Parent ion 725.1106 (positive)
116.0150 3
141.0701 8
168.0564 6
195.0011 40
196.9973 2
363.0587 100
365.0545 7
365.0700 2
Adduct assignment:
[2M+H]+
Molecule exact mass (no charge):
362.0507
Which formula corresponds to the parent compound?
C15H14N4O3S2
Fragmentation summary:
141.0701 C11H9+
List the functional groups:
amide, sulfonamide, benzene ring
Annotation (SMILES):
CS(=O)(=O)Nc1nnc(NC(=O)Cc2ccc3ccccc3c2)s1
Instrument:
Bruker timsTOF Pro 2
CE:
20/40/60 eV combined
CCS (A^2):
246.8
